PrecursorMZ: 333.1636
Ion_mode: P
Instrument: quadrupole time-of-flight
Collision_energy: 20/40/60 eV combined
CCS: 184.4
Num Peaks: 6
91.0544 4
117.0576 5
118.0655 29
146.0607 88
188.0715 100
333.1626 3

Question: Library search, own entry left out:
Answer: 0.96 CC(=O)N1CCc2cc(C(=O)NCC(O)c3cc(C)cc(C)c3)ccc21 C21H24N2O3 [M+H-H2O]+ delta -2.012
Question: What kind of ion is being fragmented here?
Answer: [M+H]+
Question: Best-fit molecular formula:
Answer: C18H24N2O2S
Question: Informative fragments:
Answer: 91.0544 = benzyl/tropylium
Question: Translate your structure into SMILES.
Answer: CCSC1CCCC1NC(=O)c1ccc2c(c1)CCN2C(C)=O
Question: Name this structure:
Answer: 1-acetyl-N-[2-(ethylsulfanyl)cyclopentyl]-2,3-dihydro-1H-indole-5-carboxamide
